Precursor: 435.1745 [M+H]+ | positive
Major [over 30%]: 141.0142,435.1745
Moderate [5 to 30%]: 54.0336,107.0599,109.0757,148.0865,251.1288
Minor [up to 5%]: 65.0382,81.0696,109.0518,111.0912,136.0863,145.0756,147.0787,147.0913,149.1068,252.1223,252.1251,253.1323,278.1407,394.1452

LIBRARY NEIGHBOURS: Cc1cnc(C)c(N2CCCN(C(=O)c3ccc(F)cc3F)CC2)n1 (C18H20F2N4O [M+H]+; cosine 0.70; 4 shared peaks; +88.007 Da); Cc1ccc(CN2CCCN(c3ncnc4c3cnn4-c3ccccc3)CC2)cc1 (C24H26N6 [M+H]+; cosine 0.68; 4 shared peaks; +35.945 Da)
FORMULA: C23H20F2N6O
FRAGMENTS: 141.0142 C7H3F2O+; 111.0912 C6H11N2+; 109.0757 C6H9N2+; 107.0599 C6H7N2+
SMILES: Cc1nn(-c2ccc(Nc3ccc(NC(=O)c4c(F)cccc4F)cc3)nn2)c(C)c1C
INSTRUMENT: Orbitrap ID-X
COLLISION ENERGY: NCE 20/60 merged
